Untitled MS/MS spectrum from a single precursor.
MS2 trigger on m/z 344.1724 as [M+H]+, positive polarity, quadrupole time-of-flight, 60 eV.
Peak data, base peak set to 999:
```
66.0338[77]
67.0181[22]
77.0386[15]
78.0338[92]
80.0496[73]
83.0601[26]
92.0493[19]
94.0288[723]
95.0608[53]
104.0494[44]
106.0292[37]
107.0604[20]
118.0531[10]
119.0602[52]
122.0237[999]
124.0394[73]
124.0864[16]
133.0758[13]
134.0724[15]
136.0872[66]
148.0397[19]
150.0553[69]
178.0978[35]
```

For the [M+H]+ case the neutral comes to 344.1724 - 1.0073 = 343.1651 Da.
We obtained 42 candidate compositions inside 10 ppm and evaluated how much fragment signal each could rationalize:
C14H22FN5O4 -1.3 ppm, 100%
C17H21N5O3 +2.0 ppm, 100%
C15H26N3O4P -2.8 ppm, 100%
C12H22ClN9O +4.5 ppm, 100%
C11H22N9O2P +5.0 ppm, 100%
Candidate C17H21N5O3 preferred (+2.0 ppm, RDBE 10); candidates such as C14H22FN5O4 achieve the same coverage only with more heteroatom kinds.
Going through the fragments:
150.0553 C8H8NO2+, loss of C9H14N4O
136.0872 C7H10N3+, loss of C10H12N2O3
124.0394 C6H6NO2+, loss of C11H16N4O
122.0237 C6H4NO2+, loss of C11H18N4O
95.0608 C5H7N2+, loss of C12H15N3O3
94.0288 C5H4NO+, loss of C12H18N4O2
80.0496 C5H6N+, loss of C12H16N4O3
78.0338 C5H4N+, loss of C12H18N4O3
66.0338 C4H4N+, loss of C13H18N4O3
Assign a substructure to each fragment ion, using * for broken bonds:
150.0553 *C(=O)c1cccnc1OCC
124.0394 *Oc1ncccc1C(*)=O
122.0237 *Oc1ncccc1C(*)=O
95.0608 *C(*)c1ccnn1C
Structure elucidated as CCOc1ncccc1C(=O)NC1CCC(=O)NC1c1ccnn1C; its formula is C17H21N5O3.
